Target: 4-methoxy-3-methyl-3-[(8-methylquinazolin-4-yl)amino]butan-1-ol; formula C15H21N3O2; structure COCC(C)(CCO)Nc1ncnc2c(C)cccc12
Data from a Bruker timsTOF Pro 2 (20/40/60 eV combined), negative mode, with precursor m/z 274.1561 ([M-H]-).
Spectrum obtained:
(274.157, 1.00)
(242.130, 0.59)
(224.119, 0.10)
(212.120, 0.72)
(198.103, 0.09)
(158.072, 0.34)
(141.046, 0.33)
(131.061, 0.29)
CCS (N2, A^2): 167.5
